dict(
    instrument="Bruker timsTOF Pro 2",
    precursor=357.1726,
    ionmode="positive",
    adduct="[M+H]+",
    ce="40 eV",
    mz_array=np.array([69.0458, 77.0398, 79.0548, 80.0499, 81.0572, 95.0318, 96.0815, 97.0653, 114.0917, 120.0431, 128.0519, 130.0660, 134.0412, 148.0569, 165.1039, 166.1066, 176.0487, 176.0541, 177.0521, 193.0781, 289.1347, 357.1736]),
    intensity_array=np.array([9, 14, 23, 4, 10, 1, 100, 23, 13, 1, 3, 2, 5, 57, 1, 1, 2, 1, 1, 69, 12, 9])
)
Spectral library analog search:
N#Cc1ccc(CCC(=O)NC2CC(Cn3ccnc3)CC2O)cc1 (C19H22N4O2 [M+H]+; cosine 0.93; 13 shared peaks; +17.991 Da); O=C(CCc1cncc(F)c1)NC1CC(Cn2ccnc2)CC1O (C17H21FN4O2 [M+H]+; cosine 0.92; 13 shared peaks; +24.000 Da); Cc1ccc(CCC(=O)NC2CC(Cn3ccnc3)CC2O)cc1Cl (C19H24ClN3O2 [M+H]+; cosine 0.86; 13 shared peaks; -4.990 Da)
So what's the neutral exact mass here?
356.1649
Candidate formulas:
C19H21FN4O2 (+1.3 ppm), C13H27Cl2FN6 (-1.4 ppm), C11H26ClFN8S (-5.7 ppm), C9H25ClN10OS (+8.8 ppm); 61 CHNOPSFCl formulas within 10 ppm
Write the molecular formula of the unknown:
C19H21FN4O2
How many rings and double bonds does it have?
11
Functional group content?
amide, alcohol, nitrile, benzene ring, imidazole, aryl fluoride
Best-matching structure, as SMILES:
N#Cc1ccc(CCC(=O)NC2CC(Cn3ccnc3)CC2O)c(F)c1
Common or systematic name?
rac-3-(4-cyano-2-fluorophenyl)-N-[(1R,2R)-2-hydroxy-4-[(1H-imidazol-1-yl)methyl]cyclopentyl]propanamide
